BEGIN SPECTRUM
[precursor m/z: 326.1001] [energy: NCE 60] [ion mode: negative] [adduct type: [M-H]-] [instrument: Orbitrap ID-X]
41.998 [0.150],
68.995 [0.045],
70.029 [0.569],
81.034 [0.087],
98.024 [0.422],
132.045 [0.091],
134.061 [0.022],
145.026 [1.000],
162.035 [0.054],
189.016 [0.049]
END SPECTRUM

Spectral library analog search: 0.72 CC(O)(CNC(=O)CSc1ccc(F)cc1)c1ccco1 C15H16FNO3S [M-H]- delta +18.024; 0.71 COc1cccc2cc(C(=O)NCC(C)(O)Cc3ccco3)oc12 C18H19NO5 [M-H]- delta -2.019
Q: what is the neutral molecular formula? C16H16F3NO3
Best-matching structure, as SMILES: CC(O)(CNC(=O)c1ccccc1C(F)(F)F)Cc1ccco1
